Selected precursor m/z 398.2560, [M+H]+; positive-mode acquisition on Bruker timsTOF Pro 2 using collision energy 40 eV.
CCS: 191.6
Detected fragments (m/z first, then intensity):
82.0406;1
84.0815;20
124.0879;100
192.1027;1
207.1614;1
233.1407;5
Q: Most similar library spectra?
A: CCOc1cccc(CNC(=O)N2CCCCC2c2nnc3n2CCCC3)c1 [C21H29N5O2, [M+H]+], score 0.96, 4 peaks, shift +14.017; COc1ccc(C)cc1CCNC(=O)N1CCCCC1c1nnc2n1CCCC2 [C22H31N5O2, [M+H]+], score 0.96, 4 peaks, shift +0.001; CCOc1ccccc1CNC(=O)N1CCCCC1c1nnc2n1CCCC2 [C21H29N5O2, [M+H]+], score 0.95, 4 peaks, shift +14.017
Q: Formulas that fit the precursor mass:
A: C22H31N5O2 (+2.4 ppm), C17H37FN3O4P (-4.7 ppm), C17H31F4N5O (+5.7 ppm), C20H30F3N5 (+8.5 ppm); 36 CHNOPSFCl formulas within 10 ppm
Q: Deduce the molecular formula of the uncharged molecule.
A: C22H31N5O2
Q: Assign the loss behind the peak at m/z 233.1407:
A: C10H15NO
Q: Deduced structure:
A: C(Cc1ccccc1OCC)NC(=O)N1CCCCC1c1nnc2n1CCCC2
Q: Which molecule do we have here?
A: N-[2-(2-ethoxyphenyl)ethyl]-2-{5H,6H,7H,8H-[1,2,4]triazolo[4,3-a]pyridin-3-yl}piperidine-1-carboxamide
